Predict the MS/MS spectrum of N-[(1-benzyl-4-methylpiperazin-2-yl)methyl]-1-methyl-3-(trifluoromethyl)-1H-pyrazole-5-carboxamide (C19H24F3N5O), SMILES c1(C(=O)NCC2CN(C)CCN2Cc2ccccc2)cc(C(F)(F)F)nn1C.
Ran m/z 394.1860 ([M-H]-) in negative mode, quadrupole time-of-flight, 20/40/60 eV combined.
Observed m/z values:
64.008;7
68.997;17 [CF3-]
79.031;30
129.026;3 [C5H3F2N2-]
149.033;100 [C5H4F3N2-]
394.187;91 [C19H23F3N5O-]
